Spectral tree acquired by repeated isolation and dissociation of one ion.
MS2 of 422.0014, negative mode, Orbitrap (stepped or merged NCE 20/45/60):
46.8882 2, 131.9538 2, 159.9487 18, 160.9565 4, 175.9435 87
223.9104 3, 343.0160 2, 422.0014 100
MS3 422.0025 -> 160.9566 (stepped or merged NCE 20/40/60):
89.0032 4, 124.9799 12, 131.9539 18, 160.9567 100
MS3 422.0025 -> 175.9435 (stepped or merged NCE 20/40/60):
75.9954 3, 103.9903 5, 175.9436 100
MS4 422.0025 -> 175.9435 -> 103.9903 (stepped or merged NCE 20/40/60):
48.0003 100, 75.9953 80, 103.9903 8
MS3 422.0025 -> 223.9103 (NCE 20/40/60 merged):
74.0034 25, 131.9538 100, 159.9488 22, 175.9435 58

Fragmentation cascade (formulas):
C19H14Cl2NO4S- -(C13H11NO3S)-> C6H3Cl2O-
C19H14Cl2NO4S- -(C13H12NO)-> C6H2Cl2O3S-
Adduct: [M-H]-
Formula: C19H15Cl2NO4S
Class: Benzenoids > Benzene and substituted derivatives > Biphenyls and derivatives
Smiles: COc1ccc(-c2ccccc2)cc1NS(=O)(=O)c1cc(Cl)cc(Cl)c1O
